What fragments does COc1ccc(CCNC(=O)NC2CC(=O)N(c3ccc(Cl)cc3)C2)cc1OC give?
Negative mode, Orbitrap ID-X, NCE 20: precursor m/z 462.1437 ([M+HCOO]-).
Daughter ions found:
44.9976	55
59.0245	3
192.0211	100
252.0532	17
416.1375	36
